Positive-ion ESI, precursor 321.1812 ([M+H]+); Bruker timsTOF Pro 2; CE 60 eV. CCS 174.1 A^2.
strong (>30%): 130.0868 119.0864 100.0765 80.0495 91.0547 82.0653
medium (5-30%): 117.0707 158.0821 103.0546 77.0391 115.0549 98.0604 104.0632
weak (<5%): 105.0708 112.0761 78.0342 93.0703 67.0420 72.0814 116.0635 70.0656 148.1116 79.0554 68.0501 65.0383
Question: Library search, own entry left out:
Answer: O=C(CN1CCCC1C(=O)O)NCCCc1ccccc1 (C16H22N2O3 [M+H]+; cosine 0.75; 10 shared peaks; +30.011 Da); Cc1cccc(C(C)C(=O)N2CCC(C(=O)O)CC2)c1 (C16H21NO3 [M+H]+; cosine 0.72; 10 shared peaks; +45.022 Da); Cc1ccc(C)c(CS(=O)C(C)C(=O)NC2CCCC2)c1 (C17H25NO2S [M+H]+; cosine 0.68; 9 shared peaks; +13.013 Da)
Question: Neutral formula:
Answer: C17H24N2O4
Question: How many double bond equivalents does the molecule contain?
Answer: 7
Question: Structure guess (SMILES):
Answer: COC(=O)C1CC(O)CN1CC(=O)NCCc1ccccc1C
